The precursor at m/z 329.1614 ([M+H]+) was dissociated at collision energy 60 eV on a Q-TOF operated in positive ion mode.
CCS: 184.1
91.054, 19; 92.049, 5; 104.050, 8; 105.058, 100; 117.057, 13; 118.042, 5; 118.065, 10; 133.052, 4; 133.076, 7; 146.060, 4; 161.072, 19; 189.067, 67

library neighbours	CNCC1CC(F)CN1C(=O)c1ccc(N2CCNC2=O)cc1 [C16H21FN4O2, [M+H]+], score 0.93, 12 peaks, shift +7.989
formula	C17H20N4O3
smiles	c1(C)cc(C)n(CCOC(=O)c2ccc(N3CCNC3=O)cc2)n1
name	2-(3,5-dimethyl-1H-pyrazol-1-yl)ethyl 4-(2-oxoimidazolidin-1-yl)benzoate
